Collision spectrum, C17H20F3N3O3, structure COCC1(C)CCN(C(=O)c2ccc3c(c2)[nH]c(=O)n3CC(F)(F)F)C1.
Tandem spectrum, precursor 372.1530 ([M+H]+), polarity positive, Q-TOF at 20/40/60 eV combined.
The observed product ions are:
243.0391 ... 100%
372.1537 ... 31%
215.0437 ... 24%
187.0488 ... 10%
165.0467 ... 6%
167.0422 ... 3%
137.0522 ... 2%
CCS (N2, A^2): 186.9
